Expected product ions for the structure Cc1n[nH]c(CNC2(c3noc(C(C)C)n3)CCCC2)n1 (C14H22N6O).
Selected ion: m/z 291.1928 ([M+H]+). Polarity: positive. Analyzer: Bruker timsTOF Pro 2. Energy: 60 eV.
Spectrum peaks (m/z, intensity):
Ion m/z  rel_int  annotation
65.0383  4  C5H5+
67.0416  3
67.0545  14  C5H7+
77.0391  4  C6H5+
80.0495  5  C5H6N+
82.0651  77  C5H8N+
83.0726  25  C5H9N+
84.0558  39  C3H6N3+
84.0807  31  C5H10N+
94.0656  4  C6H8N+
96.0561  100  C4H6N3+
96.0811  13  C6H10N+
109.0766  8  C6H9N2+
147.0795  3
162.1032  10  C9H12N3+
179.1289  14  C9H15N4+
